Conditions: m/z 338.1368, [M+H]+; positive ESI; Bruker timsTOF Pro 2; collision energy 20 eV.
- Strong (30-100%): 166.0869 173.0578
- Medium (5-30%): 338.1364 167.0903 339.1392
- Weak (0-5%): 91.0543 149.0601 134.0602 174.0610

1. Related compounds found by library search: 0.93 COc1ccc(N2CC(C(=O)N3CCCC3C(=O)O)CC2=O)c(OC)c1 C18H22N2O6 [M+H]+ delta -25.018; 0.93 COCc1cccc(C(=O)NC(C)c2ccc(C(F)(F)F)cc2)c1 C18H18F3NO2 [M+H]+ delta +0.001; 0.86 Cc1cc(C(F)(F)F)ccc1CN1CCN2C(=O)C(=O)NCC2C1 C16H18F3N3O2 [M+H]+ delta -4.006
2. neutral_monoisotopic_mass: 337.1290
3. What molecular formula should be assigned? C18H18F3NO2
4. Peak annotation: 173.0578 C9H8F3+, 166.0869 C9H12NO2+, 91.0543 C7H7+
5. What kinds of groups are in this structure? amide, methoxy, benzene ring, trifluoromethyl
6. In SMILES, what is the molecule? COCc1ccc(C(=O)NC(C)c2cccc(C(F)(F)F)c2)cc1
